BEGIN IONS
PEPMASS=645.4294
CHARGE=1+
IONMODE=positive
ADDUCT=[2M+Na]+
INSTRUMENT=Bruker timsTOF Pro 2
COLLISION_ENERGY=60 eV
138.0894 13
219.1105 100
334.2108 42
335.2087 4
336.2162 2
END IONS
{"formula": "C16H29N3O3", "fragments": "334.2108 C16H29N3NaO3+; 219.1105 C10H16N2NaO2+; 138.0894 C6H13NNaO+", "smiles": "CN(C)C(=O)C1(CNC(=O)NC2(CO)CCCC2)CCCC1"}
